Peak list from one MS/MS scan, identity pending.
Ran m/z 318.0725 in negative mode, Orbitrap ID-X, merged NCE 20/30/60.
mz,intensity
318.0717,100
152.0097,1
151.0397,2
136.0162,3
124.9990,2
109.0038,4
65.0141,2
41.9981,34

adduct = [M-H]-
formula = C14H13N3O6
groups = methoxy; nitro; benzene ring; pyrimidine
smiles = COc1ccc(C=Cc2[nH]c(=O)[nH]c(=O)c2[N+](=O)[O-])cc1OC
name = S.pombe lumazine synthase-IN-1
